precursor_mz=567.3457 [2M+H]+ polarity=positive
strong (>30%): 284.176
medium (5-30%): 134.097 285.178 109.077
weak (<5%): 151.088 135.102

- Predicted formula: C17H21N3O
- Rings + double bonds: 9
- Proposed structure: Cc1n[nH]c(C)c1CCC(=O)N1CCc2ccccc2C1
- Instrument: Bruker timsTOF Pro 2
- Energy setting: stepped 20/40/60 eV
- Collision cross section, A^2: 235.9
